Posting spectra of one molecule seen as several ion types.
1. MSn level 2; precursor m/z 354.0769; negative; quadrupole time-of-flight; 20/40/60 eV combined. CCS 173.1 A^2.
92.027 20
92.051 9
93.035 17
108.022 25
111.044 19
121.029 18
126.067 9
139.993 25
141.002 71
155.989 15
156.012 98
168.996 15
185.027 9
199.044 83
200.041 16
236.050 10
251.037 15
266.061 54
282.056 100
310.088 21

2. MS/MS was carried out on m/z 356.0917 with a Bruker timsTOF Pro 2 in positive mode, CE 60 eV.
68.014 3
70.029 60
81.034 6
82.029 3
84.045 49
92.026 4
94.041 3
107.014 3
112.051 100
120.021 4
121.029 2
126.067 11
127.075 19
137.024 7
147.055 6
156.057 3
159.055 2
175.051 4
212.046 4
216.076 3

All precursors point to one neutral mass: 355.0842 from 354.0769 as [M-H]-; 355.0844 from 356.0917 as [M+H]+.
formula	C14H17N3O6S
fragments	from the [M+H]+ precursor, 137.024 C7H5O3+; 126.067 C5H8N3O+; 112.051 C4H6N3O+; 107.014 C6H3O2+; 92.026 C4H2N3+
smiles	CCOc1ccc(S(=O)(=O)Nc2cc(OC)n(C)n2)cc1C(=O)O
